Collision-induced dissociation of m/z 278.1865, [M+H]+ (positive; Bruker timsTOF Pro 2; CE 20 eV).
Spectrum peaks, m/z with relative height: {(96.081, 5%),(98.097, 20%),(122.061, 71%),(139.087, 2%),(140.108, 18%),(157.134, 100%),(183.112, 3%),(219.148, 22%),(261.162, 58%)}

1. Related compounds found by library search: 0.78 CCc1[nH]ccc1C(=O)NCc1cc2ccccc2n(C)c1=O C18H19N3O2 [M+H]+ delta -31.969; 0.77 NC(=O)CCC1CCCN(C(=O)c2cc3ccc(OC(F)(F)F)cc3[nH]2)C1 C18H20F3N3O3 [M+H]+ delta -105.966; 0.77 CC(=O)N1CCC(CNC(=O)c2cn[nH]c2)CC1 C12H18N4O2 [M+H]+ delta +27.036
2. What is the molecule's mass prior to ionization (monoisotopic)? 277.1790
3. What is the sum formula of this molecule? C15H23N3O2
4. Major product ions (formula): 261.162 C15H21N2O2+; 157.134 C8H17N2O+; 122.061 C7H8NO+
5. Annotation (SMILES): Cc1cc(C)c(C(=O)NC2(CC(N)=O)CCCCC2)[nH]1
